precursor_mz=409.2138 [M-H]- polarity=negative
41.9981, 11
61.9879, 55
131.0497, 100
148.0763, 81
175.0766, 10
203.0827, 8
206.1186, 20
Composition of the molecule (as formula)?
C24H30N2O4
Assign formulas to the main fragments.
206.1186 C12H16NO2-; 203.0827 C11H11N2O2-; 175.0766 C11H11O2-; 148.0763 C9H10NO-; 131.0497 C9H7O-; 41.9981 CNO-
Best-matching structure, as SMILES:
CCOc1ccc(C2(CNC(=O)NC3CCc4c(O)cccc43)CCOCC2)cc1
MS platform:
Orbitrap ID-X
CE:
NCE 45
